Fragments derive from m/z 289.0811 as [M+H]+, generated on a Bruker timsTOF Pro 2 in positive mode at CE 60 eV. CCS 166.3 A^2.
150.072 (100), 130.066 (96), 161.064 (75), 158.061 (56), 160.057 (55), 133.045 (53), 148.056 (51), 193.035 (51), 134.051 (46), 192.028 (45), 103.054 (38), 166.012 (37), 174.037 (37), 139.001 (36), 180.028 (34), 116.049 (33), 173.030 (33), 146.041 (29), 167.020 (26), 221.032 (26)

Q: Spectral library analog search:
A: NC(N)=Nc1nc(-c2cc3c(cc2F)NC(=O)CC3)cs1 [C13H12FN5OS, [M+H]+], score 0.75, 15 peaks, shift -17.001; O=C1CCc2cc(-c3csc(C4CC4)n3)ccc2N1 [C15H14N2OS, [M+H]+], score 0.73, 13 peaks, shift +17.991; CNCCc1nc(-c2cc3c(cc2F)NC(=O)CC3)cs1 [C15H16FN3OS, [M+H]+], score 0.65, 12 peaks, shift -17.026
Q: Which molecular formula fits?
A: C15H13FN2OS
Q: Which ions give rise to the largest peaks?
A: 193.035 C10H8FNS+; 192.028 C10H7FNS+; 148.056 C9H7FN+; 133.045 C9H6F+; 130.066 C9H8N+
Q: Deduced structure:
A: O=C1CCc2cc(-c3csc(C4CC4)n3)c(F)cc2N1
